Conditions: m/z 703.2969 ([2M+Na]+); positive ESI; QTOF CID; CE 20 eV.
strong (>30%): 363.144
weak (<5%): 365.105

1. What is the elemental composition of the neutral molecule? C18H20N4O3
2. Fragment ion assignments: 363.144 C18H20N4NaO3+
